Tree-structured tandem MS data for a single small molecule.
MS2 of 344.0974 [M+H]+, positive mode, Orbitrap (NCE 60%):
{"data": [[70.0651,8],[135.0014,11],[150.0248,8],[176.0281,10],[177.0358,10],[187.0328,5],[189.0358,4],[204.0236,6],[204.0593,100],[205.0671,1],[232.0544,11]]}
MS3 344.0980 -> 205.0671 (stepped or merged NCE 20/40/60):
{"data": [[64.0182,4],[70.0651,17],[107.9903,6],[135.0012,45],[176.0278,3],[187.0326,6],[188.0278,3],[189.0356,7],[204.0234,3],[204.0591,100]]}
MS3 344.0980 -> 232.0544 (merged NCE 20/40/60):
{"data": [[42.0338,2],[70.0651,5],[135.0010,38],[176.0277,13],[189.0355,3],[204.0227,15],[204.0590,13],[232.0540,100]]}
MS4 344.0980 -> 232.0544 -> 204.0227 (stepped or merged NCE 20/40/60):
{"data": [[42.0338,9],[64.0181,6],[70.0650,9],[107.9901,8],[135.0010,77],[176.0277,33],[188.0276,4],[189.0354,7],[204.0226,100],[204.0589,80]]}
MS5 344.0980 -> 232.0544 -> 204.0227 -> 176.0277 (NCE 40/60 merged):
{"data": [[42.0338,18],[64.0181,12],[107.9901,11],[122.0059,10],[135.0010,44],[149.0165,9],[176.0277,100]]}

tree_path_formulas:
C16H15FN5OS+ -(C5H5FN2)-> C11H10N3OS+ -(C2H4)-> C9H6N3OS+ -(CO)-> C8H6N3S+
{"formula": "C16H14FN5OS", "smiles": "O=C(Nc1ccncc1F)C1CCCN1c1ncnc2sccc12"}
